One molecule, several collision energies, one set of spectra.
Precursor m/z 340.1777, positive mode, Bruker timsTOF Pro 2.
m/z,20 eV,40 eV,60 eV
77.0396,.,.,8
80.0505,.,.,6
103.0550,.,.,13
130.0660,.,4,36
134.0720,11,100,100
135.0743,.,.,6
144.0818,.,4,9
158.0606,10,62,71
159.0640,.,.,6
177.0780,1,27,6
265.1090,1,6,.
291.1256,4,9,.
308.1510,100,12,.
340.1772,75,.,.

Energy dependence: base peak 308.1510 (C17H18N5O+) at low CE -> 134.0720 (C7H8N3+) at high CE.
Adduct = [M+H]+
Formula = C18H21N5O2
Smiles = COCc1nc2n(n1)CC(NC(=O)c1c[nH]c3cc(C)ccc13)CC2
